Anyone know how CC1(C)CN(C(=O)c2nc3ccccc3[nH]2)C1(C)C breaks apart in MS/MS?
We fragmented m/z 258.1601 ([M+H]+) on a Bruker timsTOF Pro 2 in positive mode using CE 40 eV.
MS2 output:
small peaks [≤ 5 %]: 90.0342
mid-size peaks [5–30 %]: 117.0449 [C7H5N2+], 174.0668 [C9H8N3O+]
big peaks [> 30 %]: 145.0399 [C8H5N2O+]
